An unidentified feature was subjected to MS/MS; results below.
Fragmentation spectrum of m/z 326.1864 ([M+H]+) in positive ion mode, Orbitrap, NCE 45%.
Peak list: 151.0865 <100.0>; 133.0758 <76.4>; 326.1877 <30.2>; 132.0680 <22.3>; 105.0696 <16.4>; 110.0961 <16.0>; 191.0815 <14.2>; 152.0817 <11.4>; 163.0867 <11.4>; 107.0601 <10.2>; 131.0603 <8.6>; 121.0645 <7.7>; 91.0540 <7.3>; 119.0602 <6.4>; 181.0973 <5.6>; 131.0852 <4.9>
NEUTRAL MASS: 325.1790
FORMULA: C19H23N3O2
RDBE: 10
GROUPS: amide; benzene ring; pyrimidine
SMILES: O=C(Cn1cnc2c(c1=O)CCCC2)NCCCc1ccccc1
